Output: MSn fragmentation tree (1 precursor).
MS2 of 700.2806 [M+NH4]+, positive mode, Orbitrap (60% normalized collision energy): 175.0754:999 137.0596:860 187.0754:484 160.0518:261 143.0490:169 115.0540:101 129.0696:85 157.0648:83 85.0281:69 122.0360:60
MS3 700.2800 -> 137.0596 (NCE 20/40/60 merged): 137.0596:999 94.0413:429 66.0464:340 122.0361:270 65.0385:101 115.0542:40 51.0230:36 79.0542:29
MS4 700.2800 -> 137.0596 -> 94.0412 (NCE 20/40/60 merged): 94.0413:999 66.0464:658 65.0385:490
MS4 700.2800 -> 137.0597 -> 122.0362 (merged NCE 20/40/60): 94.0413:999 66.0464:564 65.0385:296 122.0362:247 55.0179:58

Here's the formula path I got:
C32H46NO16+ -(C24H37NO14)-> C8H9O2+ -(C2H3O)-> C6H6O+
C32H46NO16+ -(C24H37NO14)-> C8H9O2+ -(CH3)-> C7H6O2+
Formula	C32H42O16
Smiles	COc1cc(C2OCC3C(c4ccc(OC5OC(CO)C(O)C(O)C5O)c(OC)c4)OCC23)ccc1OC1OC(CO)C(O)C(O)C1O
Name	Pinoresinol diglucoside
Reported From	Eucommia ulmoides, Sedum sarmentosum and others
